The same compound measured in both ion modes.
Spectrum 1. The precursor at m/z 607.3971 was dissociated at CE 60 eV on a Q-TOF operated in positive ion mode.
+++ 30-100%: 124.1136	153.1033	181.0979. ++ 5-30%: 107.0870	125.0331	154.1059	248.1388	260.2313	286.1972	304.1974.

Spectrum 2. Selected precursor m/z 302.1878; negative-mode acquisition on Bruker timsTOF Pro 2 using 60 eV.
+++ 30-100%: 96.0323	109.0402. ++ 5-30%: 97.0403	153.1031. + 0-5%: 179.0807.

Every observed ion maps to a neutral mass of 303.1949 from 607.3971 as [2M+H]+; 303.1951 from 302.1878 as [M-H]-.
formula: C17H25N3O2
fragments: from the [2M+H]+ precursor, 248.1388 C13H18N3O2+; 181.0979 C9H13N2O2+; 153.1033 C8H13N2O+; 124.1136 C8H14N+; 107.0870 C8H11+
smiles: CC(C)Cn1[nH]c(CC(=O)NC2C3C4CCC(C4)C23)cc1=O
